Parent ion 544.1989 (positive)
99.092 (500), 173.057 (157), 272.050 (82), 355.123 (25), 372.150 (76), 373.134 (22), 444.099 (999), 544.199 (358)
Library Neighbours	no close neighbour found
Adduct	[M+H]+
Candidate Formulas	C27H28F3N5O2S (+0.1 ppm), C14H36ClFN9O6PS (-0.6 ppm), C21H30FN7O7S (+0.9 ppm), C26H27F2N5O6 (-2.4 ppm), C19H33F4NO12 (-4.2 ppm); 229 CHNOPSFCl formulas within 5 ppm
Formula	C27H28F3N5O2S
Fragments	444.099 C22H17F3N3O2S+, 173.057 C9H8F3+, 99.092 C5H11N2+
Class	Benzenoids > Benzene and substituted derivatives > Trifluoromethylbenzenes
Smiles	CC(Oc1cc(-n2cnc3ccc(CN4CCN(C)CC4)cc32)sc1C(N)=O)c1ccccc1C(F)(F)F
Instrument	Orbitrap ID-X
Collision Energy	NCE 20
